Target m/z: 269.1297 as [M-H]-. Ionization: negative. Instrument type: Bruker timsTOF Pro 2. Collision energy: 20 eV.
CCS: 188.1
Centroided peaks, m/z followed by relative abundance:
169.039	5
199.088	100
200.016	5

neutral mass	270.1368
formula	C16H18N2O2
precursor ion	C16H17N2O2-
rdbe	9
smiles	N#Cc1cccc(C2(NC(=O)CC3(O)CCC3)CC2)c1
